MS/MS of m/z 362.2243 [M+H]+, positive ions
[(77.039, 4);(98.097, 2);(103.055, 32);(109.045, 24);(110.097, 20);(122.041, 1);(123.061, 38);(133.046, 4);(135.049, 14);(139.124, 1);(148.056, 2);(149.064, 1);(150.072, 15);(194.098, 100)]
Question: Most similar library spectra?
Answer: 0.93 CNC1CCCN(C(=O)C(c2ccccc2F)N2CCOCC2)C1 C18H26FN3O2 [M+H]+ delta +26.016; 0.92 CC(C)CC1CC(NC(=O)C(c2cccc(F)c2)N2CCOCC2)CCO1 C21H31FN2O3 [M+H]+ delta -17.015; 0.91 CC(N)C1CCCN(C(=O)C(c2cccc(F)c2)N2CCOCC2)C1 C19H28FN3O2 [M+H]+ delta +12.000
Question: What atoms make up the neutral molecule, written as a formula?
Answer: C20H28FN3O2
Question: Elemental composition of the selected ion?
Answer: C20H29FN3O2+
Question: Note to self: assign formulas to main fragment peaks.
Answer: 194.098 C11H13FNO+; 110.097 C7H12N+; 109.045 C7H6F+
Question: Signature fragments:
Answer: 109.045 = fluorobenzyl
Question: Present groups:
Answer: amide, tertiary amine, benzene ring, morpholine, pyrrolidine, aryl fluoride
Question: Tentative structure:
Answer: CN1CCCC12CCN(C(=O)C(c1cccc(F)c1)N1CCOCC1)C2
Question: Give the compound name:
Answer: 2-(3-fluorophenyl)-1-{1-methyl-1,7-diazaspiro[4.4]nonan-7-yl}-2-(morpholin-4-yl)ethan-1-one
Question: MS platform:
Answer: Bruker timsTOF Pro 2
Question: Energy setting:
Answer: 60 eV
Question: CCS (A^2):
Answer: 187.9
